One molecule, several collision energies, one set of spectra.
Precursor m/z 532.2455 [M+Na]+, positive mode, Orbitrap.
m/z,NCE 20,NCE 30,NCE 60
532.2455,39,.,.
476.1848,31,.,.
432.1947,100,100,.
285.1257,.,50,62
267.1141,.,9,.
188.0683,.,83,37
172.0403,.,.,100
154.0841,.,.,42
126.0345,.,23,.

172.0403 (C5H11NNaO2S+) becomes the base peak at high energy, while 432.1947 (C22H30N3O4S+) holds that role at low energy.
Major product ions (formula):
432.1947 C22H30N3O4S+; 188.0683 C9H11NNaO2+; 172.0403 C5H11NNaO2S+; 154.0841 C6H13NNaO2+; 126.0345 C4H9NNaS+
Assigned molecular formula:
C25H39N3O6S
Enter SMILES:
c1ccccc1CC(NC(=O)C(CC(C)C)NC(=O)C(CCSC)NC(=O)OC(C)(C)C)C(=O)O
Chemical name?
Boc-Met-Leu-Phe-OH
